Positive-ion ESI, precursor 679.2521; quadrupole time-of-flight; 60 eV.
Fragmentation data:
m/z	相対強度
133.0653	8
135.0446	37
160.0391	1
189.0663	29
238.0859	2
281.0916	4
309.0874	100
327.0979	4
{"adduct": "[2M+H]+", "formula": "C18H17N3O4", "name": "3-{[5-(4-methoxyphenyl)-1,3,4-oxadiazol-2-yl]methoxy}-N-methylbenzamide", "smiles": "CNC(=O)c1cccc(OCc2nnc(-c3ccc(OC)cc3)o2)c1"}
